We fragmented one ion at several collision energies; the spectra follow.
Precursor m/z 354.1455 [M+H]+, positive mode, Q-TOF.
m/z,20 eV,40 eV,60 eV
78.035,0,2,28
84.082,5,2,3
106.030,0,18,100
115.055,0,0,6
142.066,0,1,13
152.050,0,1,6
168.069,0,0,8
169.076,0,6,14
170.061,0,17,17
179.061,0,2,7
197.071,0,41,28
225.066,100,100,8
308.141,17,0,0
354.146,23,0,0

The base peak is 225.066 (C13H9N2O2+) when the collision energy is low and 106.030 (C6H4NO+) when it is high.
FRAGMENTS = 308.141 C18H18N3O2+; 225.066 C13H9N2O2+; 197.071 C12H9N2O+; 170.061 C11H8NO+; 169.076 C11H9N2+; 142.066 C10H8N+; 106.030 C6H4NO+; 78.035 C5H4N+
FORMULA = C19H19N3O4
SMILES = N(C(=O)c1cccnc1)c1cccc(C(=O)N2CCCCC2C(=O)O)c1
NAME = (2S)-1-[3-(pyridine-3-amido)benzoyl]piperidine-2-carboxylic acid
